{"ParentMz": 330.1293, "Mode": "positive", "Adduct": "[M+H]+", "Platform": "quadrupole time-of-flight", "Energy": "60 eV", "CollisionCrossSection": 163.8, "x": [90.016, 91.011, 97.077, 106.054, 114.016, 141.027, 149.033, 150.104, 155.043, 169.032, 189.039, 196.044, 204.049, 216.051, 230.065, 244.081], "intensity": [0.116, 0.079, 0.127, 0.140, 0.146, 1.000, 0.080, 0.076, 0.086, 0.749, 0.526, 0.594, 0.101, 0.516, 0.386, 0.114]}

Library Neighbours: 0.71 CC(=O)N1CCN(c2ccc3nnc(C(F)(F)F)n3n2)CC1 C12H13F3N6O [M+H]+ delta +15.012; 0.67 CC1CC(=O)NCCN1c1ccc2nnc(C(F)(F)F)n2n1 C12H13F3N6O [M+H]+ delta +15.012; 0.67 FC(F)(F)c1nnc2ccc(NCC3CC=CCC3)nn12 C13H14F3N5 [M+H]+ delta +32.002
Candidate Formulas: C22H16FNO (+1.3 ppm), C15H24NO3PS (+1.7 ppm), C12H14F3N7O (+2.5 ppm), C14H20FN3O3S (+3.3 ppm), C17H19N3O2S (+6.8 ppm); 53 CHNOPSFCl formulas within 10 ppm
Formula: C12H14F3N7O
Smiles: NC(=O)N1CCCN(c2ccc3nnc(C(F)(F)F)n3n2)CC1
Name: 4-[3-(trifluoromethyl)-[1,2,4]triazolo[4,3-b]pyridazin-6-yl]-1,4-diazepane-1-carboxamide
